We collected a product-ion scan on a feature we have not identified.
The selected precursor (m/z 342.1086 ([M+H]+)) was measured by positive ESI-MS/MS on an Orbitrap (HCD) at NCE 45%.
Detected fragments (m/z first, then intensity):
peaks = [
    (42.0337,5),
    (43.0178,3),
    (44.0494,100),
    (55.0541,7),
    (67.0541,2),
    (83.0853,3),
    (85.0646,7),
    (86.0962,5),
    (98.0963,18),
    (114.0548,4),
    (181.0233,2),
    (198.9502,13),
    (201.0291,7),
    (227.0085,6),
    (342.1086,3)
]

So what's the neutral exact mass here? 341.1010
Proposed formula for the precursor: C15H18F2N3O2S+
Identify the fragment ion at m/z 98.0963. C6H12N+
Elemental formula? C15H17F2N3O2S
Which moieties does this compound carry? urea; benzene ring; thiazole
Connectivity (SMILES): C(=O)(Nc1cccc2nc(C(F)F)sc12)N(C)CC1(C)COC1
